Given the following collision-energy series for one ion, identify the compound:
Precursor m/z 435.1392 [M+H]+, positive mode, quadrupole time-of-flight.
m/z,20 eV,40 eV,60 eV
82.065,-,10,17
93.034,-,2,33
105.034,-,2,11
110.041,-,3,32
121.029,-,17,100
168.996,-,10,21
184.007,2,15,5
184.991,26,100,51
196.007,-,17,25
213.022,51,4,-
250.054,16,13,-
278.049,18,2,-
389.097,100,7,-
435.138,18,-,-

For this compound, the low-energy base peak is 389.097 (C19H18FN2O4S+) and the high-energy base peak is 121.029 (C7H5O2+).
fragments	389.097 C19H18FN2O4S+, 278.049 C13H12NO4S+, 250.054 C12H12NO3S+, 121.029 C7H5O2+, 110.041 C6H5FN+, 105.034 C7H5O+, 93.034 C6H5O+, 82.065 C5H8N+
formula	C21H23FN2O5S
smiles	CCOC(=O)c1ccccc1S(=O)(=O)N1CCC(C(=O)Nc2ccc(F)cc2)CC1
name	ethyl 2-({4-[(4-fluorophenyl)carbamoyl]piperidin-1-yl}sulfonyl)benzoate
